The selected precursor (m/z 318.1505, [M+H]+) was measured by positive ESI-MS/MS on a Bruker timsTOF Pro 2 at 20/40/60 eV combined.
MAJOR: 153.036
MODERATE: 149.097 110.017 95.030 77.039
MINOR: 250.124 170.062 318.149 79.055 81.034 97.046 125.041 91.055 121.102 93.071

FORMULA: C18H20FNO3
SMILES: COc1ccc(C(=O)N2CCCCCC2c2ccco2)c(F)c1
